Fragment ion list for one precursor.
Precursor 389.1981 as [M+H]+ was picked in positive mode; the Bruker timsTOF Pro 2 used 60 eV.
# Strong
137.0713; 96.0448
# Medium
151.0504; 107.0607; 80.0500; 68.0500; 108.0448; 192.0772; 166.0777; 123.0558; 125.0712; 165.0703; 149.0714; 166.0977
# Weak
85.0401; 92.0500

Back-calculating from [M+H]+, 389.1981 - 1.0073 yields a neutral mass of 388.1908 Da.
Candidates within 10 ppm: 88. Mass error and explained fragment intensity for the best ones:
C20H25FN4O3 -0.6 ppm, 100%
C23H24N4O2 +2.3 ppm, 100%
C13H22F2N10O2 +3.3 ppm, 98%
Parsimony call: C23H24N4O2 (+2.3 ppm, RDBE 14) beats C20H25FN4O3, which covers the fragments equally but needs more heteroatom kinds.
So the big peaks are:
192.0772 C9H10N3O2+, loss of C14H15N
166.0777 C13H10+, loss of C10H15N4O2
137.0713 C7H9N2O+, loss of C16H16N2O
108.0448 C6H6NO+, loss of C17H19N3O
107.0607 C6H7N2+, loss of C17H18N2O2
96.0448 C5H6NO+, loss of C18H19N3O
68.0500 C4H6N+, loss of C19H19N3O2
Cleaved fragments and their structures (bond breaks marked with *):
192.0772 *C(=O)N1CCc2ncnc(OC)c2C1
166.0777 *Cc1ccc(-c2ccccc2)cc1
It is N-(2-{[1,1'-biphenyl]-4-yl}ethyl)-4-methoxy-5H,6H,7H,8H-pyrido[4,3-d]pyrimidine-6-carboxamide, C23H24N4O2; SMILES string COc1ncnc2c1CN(C(=O)NCCc1ccc(-c3ccccc3)cc1)CC2.
